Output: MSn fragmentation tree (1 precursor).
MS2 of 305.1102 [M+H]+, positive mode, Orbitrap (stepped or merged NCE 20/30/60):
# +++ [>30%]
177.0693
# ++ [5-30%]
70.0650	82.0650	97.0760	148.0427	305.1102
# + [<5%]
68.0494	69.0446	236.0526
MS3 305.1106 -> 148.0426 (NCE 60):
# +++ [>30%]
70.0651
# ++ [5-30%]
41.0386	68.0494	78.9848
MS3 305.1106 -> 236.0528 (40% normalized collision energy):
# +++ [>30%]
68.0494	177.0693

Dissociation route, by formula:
C11H21N4O2S2+ -(C6H11N3S)-> C5H10NO2S+
Formula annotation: C11H20N4O2S2. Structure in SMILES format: CC(C)c1nsc(CN2CCC(NS(C)(=O)=O)C2)n1.
